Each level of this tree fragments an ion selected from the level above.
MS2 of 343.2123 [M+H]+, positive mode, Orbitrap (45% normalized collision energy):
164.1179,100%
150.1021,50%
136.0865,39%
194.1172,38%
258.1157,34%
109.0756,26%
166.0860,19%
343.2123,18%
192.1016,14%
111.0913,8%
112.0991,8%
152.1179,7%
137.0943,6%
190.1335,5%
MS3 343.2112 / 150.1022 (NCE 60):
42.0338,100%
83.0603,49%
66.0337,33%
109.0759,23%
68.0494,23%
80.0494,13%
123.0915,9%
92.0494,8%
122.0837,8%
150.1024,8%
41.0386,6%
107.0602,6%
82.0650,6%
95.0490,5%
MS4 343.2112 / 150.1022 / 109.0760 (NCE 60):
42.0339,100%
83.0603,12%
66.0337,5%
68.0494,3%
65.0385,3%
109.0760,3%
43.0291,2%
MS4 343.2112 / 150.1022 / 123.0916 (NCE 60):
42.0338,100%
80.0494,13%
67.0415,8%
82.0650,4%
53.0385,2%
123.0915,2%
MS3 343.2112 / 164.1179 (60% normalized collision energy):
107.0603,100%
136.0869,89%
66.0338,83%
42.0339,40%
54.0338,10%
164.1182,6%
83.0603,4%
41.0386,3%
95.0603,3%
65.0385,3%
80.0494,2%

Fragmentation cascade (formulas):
C19H27N4O2+, minus C11H15NO2 gives C8H12N3+, minus C2H3N gives C6H9N2+
C19H27N4O2+, minus C11H15NO2 gives C8H12N3+, minus CHN gives C7H11N2+
C19H27N4O2+, minus C10H13NO2 gives C9H14N3+
{"formula": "C19H26N4O2", "smiles": "COc1cc(OC)cc(N2CCCN(c3cc(C)nc(C)n3)CC2)c1"}
